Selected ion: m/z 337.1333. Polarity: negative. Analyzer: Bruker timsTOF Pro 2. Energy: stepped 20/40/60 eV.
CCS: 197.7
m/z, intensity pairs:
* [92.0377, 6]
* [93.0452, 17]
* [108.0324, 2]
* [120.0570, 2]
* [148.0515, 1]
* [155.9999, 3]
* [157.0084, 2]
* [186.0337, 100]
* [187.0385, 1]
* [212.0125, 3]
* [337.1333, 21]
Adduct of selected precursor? [M-H]-. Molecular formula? C15H22N4O3S. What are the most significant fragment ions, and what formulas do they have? 186.0337 C6H8N3O2S-, 93.0452 C5H5N2-, 92.0377 C5H4N2-. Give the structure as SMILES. c1cc(NC(=O)NCC2(C3CC3)CCC2)ncc1S(=O)(=O)NC. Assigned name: 3-[(1-cyclopropylcyclobutyl)methyl]-1-[5-(methylsulfamoyl)pyridin-2-yl]urea.
